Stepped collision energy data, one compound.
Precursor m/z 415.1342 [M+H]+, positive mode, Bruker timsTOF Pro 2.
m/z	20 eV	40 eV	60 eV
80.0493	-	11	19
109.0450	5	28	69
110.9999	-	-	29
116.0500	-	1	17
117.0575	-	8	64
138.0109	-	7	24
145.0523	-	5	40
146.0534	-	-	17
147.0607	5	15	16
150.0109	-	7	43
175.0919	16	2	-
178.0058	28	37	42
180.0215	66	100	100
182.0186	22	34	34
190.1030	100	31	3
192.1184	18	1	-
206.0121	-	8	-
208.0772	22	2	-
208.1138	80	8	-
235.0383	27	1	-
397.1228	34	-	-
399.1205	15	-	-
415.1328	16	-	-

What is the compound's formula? C21H20ClFN4O2. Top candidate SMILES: O=C(c1cn(-c2ccc(Cl)cc2)nn1)N1CCC(O)(Cc2cccc(F)c2)CC1. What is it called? 1-[1-(4-chlorophenyl)-1H-1,2,3-triazole-4-carbonyl]-4-[(3-fluorophenyl)methyl]piperidin-4-ol.
